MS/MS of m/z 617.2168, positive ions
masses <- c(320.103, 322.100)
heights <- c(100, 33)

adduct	[2M+Na]+
neutral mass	297.1132
formula	C15H20ClNO3
instrument	Bruker timsTOF Pro 2
collision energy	20 eV
ccs	248.9
